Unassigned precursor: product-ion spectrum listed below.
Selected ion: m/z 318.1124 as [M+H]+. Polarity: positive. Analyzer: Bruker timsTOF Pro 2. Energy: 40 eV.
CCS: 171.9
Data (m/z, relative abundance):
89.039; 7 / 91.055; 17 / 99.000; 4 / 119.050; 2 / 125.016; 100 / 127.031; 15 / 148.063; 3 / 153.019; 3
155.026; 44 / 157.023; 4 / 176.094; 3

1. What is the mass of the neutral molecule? 317.1043
2. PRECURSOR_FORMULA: C15H17ClN5O+
3. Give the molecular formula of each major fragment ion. 155.026 C8H8ClO+; 127.031 C7H8Cl+; 125.016 C7H6Cl+; 91.055 C7H7+; 89.039 C7H5+
4. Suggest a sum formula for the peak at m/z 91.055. C7H7+
5. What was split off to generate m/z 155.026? C7H9N5
6. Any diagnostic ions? 125.016 = chlorobenzyl, 91.055 = benzyl/tropylium
7. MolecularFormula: C15H16ClN5O
8. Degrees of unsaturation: 10
9. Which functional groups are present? methoxy; aniline nitrogen; benzene ring; imidazole; pyrimidine; aryl chloride
10. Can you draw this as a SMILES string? c1nc(NCc2cccc(Cl)c2OC)c2ncn(CC)c2n1
